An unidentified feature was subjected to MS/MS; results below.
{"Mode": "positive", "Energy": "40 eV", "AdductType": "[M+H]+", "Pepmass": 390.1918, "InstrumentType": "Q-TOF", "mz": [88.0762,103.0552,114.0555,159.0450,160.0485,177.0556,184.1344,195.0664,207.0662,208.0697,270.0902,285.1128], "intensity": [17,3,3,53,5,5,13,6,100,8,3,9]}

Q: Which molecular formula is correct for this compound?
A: C21H27NO6
Q: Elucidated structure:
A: COc1c(C)c2c(c(O)c1CC=C(C)CCC(=O)N1CC(C)(O)C1)C(=O)OC2
